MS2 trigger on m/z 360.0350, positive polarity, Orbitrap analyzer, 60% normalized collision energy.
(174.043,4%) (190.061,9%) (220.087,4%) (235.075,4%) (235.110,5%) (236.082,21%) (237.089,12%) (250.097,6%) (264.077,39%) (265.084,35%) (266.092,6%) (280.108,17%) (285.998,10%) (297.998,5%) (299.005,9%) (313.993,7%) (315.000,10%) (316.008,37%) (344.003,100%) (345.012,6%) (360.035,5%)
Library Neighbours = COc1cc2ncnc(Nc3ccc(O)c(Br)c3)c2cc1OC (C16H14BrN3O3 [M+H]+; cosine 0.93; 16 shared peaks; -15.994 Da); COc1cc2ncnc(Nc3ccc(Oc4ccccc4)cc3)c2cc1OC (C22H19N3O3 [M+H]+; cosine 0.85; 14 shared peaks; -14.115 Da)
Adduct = [M+H]+
Formula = C16H14BrN3O2
Precursor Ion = C16H15BrN3O2+
Groups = methoxy, aniline nitrogen, benzene ring, pyrimidine, aryl bromide
Smiles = COc1cc2ncnc(Nc3cccc(Br)c3)c2cc1OC
